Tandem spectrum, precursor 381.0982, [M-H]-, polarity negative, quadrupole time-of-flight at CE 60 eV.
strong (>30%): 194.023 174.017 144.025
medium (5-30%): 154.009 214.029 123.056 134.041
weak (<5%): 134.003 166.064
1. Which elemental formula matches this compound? C17H14F4N4O2
2. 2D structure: O=C(NC(c1c[nH]c2cccc(F)c12)C(F)(F)F)c1cn2c(n1)COCC2
